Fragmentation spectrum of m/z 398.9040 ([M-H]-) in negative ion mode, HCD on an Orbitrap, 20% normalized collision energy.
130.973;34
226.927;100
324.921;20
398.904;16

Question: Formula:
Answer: C12H9BrN4OS3
Question: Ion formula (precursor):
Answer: C12H8BrN4OS3-
Question: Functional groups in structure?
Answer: amide; thioether; benzene ring; thiazole; aryl bromide
Question: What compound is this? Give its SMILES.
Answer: Cc1nnc(SCC(=O)Nc2nc3ccc(Br)cc3s2)s1
